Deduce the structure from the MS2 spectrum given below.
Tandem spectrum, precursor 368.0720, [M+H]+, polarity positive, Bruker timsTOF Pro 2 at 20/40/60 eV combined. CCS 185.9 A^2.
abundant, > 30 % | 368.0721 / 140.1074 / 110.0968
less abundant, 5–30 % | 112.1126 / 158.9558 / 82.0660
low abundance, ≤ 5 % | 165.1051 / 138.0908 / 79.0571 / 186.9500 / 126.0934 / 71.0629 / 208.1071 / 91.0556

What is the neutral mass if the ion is [M+H]+? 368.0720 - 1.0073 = 367.0647 Da.
Elemental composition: C14H18BrN5O2, +0.9 ppm, RDBE 8.
Working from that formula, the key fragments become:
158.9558 C4H4BrN2+, loss of C10H15N3O2
140.1074 C8H14NO+, loss of C6H5BrN4O
112.1126 C7H14N+, loss of C7H5BrN4O2
110.0968 C7H12N+, loss of C7H7BrN4O2
82.0660 C5H8N+, loss of C9H11BrN4O2
Spectrum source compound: Brc1cnn(Cc2nc(C3CN4CCCCC4CO3)no2)c1, C14H18BrN5O2.
